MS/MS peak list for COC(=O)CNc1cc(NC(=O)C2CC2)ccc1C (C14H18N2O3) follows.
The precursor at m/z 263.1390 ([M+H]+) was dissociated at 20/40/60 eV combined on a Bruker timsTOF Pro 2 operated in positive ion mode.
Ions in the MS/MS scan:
# big peaks (> 30 %)
135.093 [C8H11N2+],203.119 [C12H15N2O+]
# mid-size peaks (5–30 %)
106.066 [C7H8N+],107.073 [C7H9N+],121.077 [C7H9N2+],122.084 [C7H10N2+],136.087,263.140 [C14H19N2O3+]
# small peaks (≤ 5 %)
69.034 [C4H5O+],77.039 [C6H5+],79.055,93.058,190.111 [C11H14N2O+],195.113 [C10H15N2O2+]
CCS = 163.4
